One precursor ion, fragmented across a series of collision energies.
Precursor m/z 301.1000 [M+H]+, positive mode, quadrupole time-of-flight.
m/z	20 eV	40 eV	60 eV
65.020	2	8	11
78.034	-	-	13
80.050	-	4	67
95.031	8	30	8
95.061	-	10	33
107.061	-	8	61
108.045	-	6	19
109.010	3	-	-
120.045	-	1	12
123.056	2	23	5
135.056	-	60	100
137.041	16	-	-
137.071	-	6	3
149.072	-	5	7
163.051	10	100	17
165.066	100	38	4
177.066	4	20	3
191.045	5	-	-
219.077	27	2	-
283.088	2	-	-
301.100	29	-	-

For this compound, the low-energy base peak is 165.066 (C8H9N2O2+) and the high-energy base peak is 135.056 (C7H7N2O+).
FORMULA: C13H14F2N2O4
SMILES: O=C(CCOCC(F)F)Nc1ccc2c(c1)OCC(=O)N2
